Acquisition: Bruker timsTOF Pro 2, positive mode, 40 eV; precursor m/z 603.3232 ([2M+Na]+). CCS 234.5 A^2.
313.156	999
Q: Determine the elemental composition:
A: C13H26N2O3S
Q: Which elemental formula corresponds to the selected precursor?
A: C26H52N4NaO6S2+
Q: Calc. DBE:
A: 2
